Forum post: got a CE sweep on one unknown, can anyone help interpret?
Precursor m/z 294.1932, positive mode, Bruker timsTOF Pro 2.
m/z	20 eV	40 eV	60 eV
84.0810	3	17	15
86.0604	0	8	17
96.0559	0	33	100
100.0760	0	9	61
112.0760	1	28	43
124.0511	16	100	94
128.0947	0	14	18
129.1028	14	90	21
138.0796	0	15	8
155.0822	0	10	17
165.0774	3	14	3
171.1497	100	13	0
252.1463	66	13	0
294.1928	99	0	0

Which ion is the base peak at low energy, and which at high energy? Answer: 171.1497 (C9H19N2O+) and 96.0559 (C4H6N3+), respectively.
ADDUCT: [M+H]+
FRAGMENTS: 252.1463 C11H18N5O2+, 171.1497 C9H19N2O+, 165.0774 C7H9N4O+, 155.0822 C7H11N2O2+, 129.1028 C6H13N2O+, 124.0511 C5H6N3O+, 112.0760 C6H10NO+, 100.0760 C5H10NO+
FORMULA: C14H23N5O2
SMILES: Cc1n[nH]c(CC(=O)N2CC(N3CCOCC3)CC2C)n1
